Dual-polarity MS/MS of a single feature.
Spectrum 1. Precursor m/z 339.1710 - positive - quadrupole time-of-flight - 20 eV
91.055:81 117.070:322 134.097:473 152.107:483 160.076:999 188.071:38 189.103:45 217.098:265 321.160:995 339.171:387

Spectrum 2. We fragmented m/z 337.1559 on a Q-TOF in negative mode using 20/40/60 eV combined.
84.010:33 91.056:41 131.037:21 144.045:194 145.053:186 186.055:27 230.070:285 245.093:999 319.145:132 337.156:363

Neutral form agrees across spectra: 338.1637 from 339.1710 as [M+H]+; 338.1632 from 337.1559 as [M-H]-.
{"formula": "C20H22N2O3", "fragments": "from the [M-H]- precursor, 319.145 C20H19N2O2-; 245.093 C13H13N2O3-; 230.070 C12H10N2O3-; 145.053 C9H7NO-; 144.045 C9H6NO-", "name": "N-(2-hydroxy-3-phenylpropyl)-2-(5-methoxy-1H-indol-3-yl)acetamide", "smiles": "C(C(=O)NCC(O)Cc1ccccc1)c1c[nH]c2ccc(OC)cc12"}
